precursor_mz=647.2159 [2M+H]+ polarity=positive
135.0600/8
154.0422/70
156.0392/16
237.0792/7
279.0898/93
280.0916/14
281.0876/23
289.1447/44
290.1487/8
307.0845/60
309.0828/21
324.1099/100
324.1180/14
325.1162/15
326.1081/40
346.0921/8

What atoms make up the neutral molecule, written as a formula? C15H18ClN3O3
Assign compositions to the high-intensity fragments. 307.0845 C15H16ClN2O3+; 279.0898 C14H16ClN2O2+; 154.0422 C8H9ClN+
Q: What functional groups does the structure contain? amide, benzene ring, aryl chloride
Resolved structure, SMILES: CC(=O)N1CC(C(=O)NC(C)(C(N)=O)c2cccc(Cl)c2)C1
Instrument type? Bruker timsTOF Pro 2
Energy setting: stepped 20/40/60 eV
Collision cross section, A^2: 241.9
